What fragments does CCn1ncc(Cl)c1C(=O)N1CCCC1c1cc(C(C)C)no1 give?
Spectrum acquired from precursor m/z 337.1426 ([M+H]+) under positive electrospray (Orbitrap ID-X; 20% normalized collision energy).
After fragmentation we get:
Large: 157.0164 164.1072 295.0962 337.1428 | Medium: 122.0601 140.0707 226.0745 267.1013
